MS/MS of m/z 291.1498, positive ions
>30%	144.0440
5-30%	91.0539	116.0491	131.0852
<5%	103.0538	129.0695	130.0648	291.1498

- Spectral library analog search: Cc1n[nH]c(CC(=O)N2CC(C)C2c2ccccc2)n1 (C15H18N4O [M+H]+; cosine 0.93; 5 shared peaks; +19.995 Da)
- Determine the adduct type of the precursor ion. [M+H]+
- Formulas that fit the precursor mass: C13H23ClF4 (+0.3 ppm), C19H18N2O (+2.1 ppm), C7H21F2N6O2P (-2.2 ppm), C11H19F5N2O (+2.7 ppm), C9H16F2N8O (+3.5 ppm); 12 CHNOPSFCl formulas within 5 ppm
- Which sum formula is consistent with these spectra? C19H18N2O
- Report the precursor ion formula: C19H19N2O+
- Are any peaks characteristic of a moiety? 91.0539 = benzyl/tropylium
- Any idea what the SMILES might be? Cc1c(C#N)cccc1C(=O)N1CCC(c2ccccc2)C1
- Instrument: Orbitrap ID-X
- CE: NCE 45
